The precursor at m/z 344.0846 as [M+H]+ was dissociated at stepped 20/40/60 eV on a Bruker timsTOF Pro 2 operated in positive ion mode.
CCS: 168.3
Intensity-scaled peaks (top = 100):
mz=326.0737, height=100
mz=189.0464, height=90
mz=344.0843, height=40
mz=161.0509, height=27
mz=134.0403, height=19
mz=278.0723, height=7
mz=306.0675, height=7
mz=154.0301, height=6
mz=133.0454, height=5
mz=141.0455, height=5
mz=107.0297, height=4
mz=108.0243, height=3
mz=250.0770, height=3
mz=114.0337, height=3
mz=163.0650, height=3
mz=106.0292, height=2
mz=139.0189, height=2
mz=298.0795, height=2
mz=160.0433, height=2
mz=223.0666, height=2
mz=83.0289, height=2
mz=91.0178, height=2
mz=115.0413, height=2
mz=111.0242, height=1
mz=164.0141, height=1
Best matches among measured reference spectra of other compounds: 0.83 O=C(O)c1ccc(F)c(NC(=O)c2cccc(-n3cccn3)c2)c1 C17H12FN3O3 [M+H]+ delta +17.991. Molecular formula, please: C17H11F2N3O3. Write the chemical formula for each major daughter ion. 326.0737 C17H10F2N3O2+; 306.0675 C17H9FN3O2+; 278.0723 C16H9FN3O+; 250.0770 C15H9FN3+; 189.0464 C10H6FN2O+; 161.0509 C9H6FN2+; 154.0301 C7H5FNO2+; 108.0243 C6H3FN+. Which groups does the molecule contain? carboxylic acid; amide; benzene ring; pyrazole; aryl fluoride. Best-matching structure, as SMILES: O=C(O)c1ccc(F)c(NC(=O)c2ccc(-n3cccn3)c(F)c2)c1.
